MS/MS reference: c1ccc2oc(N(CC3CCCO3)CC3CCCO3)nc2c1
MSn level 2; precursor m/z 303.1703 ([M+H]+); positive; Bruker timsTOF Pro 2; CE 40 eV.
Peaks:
Tall, over 30%: 85.065	135.056	219.113	303.170 | Medium, 5 to 30%: 67.054	147.056	187.087	231.113
CCS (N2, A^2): 169.7
